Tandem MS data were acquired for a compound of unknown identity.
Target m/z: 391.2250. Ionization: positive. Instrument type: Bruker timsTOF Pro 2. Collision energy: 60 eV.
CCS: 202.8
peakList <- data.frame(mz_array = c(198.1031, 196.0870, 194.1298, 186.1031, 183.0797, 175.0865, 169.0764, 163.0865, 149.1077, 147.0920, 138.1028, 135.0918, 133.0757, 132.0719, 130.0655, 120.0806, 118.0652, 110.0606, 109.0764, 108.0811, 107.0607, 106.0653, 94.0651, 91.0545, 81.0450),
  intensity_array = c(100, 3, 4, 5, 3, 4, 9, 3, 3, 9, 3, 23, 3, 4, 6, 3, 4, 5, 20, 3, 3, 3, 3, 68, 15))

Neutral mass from [M+H]+: 391.2250 - 1.0073 = 390.2177 Da.
Even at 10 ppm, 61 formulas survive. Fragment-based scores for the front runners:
C19H27FN6O2 -0.6 ppm, 99%
C20H31N4O2P -1.9 ppm, 99%
C22H26N6O +2.3 ppm, 99%
C21H31ClN4O -2.3 ppm, 98%
C19H30N6OS -6.3 ppm, 100%
Tied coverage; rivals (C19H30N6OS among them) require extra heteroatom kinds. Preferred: C22H26N6O, +2.3 ppm, RDBE 13.
What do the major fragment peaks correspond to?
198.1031 C12H12N3+, loss of C10H15N3O
186.1031 C11H12N3+, loss of C11H15N3O
169.0764 C11H9N2+, loss of C11H18N4O
147.0920 C9H11N2+, loss of C13H16N4O
135.0918 C8H11N2+, loss of C14H16N4O
130.0655 C9H8N+, loss of C13H19N5O
109.0764 C6H9N2+, loss of C16H18N4O
91.0545 C7H7+, loss of C15H20N6O; benzyl/tropylium
81.0450 C4H5N2+, loss of C18H22N4O
Possible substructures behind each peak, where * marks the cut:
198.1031 *CNc1ccnc(Cc2ccccc2)n1
186.1031 *Nc1ccnc(Cc2ccccc2)n1
169.0764 *c1ccnc(Cc2ccccc2)n1
109.0764 *C(*)c1cnn(C)c1C
Best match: Cc1c(C2C(CNc3ccnc(Cc4ccccc4)n3)CC(=O)N2C)cnn1C [C22H26N6O]
